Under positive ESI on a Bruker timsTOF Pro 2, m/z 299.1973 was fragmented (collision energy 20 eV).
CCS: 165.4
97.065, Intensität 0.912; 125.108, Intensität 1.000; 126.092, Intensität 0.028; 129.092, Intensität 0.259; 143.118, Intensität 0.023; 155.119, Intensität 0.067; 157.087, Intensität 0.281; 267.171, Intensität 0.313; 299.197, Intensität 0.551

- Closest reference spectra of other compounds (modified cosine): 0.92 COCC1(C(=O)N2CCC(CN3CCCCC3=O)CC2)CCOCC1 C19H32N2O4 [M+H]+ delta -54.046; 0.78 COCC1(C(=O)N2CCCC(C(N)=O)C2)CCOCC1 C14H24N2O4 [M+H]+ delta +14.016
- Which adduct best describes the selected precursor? [M+H]+
- Formula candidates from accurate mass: C8H26N8O2S (+0.3 ppm), C16H22N6 (-1.9 ppm), C15H26N2O4 (+2.6 ppm), C18H25F3 (-2.7 ppm), C15H29ClF2O (+8.5 ppm); 16 CHNOPSFCl formulas within 10 ppm
- Formula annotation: C15H26N2O4
- Fragment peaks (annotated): 267.171 C14H23N2O3+; 125.108 C7H13N2+; 97.065 C6H9O+
- IHD? 4
- Structural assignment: COCC1(C(=O)N2CCCC(CC(N)=O)C2)CCOCC1
- Putative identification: 2-{1-[4-(methoxymethyl)oxane-4-carbonyl]piperidin-3-yl}acetamide
